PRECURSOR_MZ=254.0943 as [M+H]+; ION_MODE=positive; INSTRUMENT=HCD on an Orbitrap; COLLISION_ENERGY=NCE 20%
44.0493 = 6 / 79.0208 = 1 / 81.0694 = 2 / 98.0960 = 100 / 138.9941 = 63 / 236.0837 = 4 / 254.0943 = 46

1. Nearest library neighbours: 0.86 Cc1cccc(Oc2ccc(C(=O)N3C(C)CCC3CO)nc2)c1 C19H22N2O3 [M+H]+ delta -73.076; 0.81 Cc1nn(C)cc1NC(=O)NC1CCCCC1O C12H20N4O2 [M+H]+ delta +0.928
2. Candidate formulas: C13H16ClNO2 (+0.3 ppm), C12H16NO3P (+1.0 ppm), C11H12FN3O3 (+3.0 ppm), C10H17ClFNO3 (-4.3 ppm); 10 CHNOPSFCl formulas within 5 ppm
3. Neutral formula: C13H16ClNO2
4. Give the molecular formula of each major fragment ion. 236.0837 C13H15ClNO+; 138.9941 C7H4ClO+; 98.0960 C6H12N+; 44.0493 C2H6N+
5. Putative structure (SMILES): O=C(c1ccc(Cl)cc1)N1CCCCC1CO
